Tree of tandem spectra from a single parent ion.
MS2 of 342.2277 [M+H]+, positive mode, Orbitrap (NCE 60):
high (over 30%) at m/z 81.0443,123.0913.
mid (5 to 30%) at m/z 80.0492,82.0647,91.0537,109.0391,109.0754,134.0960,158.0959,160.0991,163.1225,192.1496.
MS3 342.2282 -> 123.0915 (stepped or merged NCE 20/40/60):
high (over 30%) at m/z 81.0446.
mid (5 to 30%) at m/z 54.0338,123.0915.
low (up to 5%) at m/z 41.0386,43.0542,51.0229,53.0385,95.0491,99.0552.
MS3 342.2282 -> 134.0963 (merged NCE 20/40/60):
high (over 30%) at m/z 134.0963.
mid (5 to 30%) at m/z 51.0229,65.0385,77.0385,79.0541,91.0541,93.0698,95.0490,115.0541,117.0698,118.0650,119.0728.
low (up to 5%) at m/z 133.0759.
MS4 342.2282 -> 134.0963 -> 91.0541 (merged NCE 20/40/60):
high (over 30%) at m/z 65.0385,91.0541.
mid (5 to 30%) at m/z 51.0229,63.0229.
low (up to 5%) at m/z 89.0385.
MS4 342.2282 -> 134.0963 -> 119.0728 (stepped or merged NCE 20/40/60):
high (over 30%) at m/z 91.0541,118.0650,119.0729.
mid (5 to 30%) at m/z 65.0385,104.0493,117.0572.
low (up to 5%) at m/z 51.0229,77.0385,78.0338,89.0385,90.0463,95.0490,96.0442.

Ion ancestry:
C19H28N5O+ -(C12H17N3O)-> C7H11N2+
C19H28N5O+ -(C10H16N4O)-> C9H12N+ -(C2H5N)-> C7H7+
C19H28N5O+ -(C10H16N4O)-> C9H12N+ -(CH3)-> C8H9N+
{"formula": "C19H27N5O", "smiles": "c1(CC(=O)N2CCc3nc(C(C)(C)C)ncc3C2)ccn(C(C)C)n1"}
